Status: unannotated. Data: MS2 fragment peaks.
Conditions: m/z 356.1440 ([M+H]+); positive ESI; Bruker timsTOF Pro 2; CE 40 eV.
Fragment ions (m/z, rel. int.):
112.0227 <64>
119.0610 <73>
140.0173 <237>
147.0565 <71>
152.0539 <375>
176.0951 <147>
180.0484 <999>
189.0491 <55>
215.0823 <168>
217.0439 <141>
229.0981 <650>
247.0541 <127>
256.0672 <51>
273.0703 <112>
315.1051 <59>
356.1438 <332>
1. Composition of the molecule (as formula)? C19H21N3O2S
2. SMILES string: Cc1nc(CC2CC2)sc1C(=O)N1CC(C)C(=O)Nc2ccccc21
